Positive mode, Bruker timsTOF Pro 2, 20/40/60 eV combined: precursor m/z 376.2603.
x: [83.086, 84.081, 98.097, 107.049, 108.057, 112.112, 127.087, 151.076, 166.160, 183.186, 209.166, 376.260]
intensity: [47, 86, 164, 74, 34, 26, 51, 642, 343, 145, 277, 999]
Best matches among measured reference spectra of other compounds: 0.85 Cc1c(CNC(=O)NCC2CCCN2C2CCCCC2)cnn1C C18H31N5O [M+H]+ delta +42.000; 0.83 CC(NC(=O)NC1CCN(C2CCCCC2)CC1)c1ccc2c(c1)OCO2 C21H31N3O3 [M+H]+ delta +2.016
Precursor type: [M+H]+
Which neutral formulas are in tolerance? C21H33N3O3 (+2.2 ppm), C11H31F2N9O3 (+3.3 ppm), C16H33F4N3O2 (+5.7 ppm); 21 CHNOPSFCl formulas within 10 ppm
Give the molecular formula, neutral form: C21H33N3O3
Formula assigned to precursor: C21H34N3O3+
Peaks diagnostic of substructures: 107.049 = hydroxybenzyl; 84.081 = tetrahydropyridinium (piperidine type)
Candidate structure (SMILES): COc1ccc(CNC(=O)NC2CCN(CC3CCCC3)CC2)cc1OC
